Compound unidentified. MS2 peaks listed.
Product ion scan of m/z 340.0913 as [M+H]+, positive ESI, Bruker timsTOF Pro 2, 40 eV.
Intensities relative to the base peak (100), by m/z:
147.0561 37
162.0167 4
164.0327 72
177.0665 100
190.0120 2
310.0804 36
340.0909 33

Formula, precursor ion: C15H13F3N3O3+
Q: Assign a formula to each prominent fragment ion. 310.0804 C14H11F3N3O2+, 164.0327 C6H5F3NO+, 162.0167 C6H3F3NO+
Name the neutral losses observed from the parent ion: CH2O (formaldehyde) to 310.0804
What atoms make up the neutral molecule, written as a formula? C15H12F3N3O3
Groups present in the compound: amide; pyridine; trifluoromethyl
What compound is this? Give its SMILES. O=C(Nc1cnc2c(c1)COCC2)c1ccc(OC(F)(F)F)cn1
